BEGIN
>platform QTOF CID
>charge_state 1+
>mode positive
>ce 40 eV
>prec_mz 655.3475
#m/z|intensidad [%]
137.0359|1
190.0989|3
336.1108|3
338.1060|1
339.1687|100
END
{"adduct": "[2M+Na]+", "formula": "C18H24N2O3", "fragments": "339.1687 C18H24N2NaO3+", "smiles": "COc1cc(C(=O)N(C)C(C)CC#N)ccc1OC1CCCC1"}
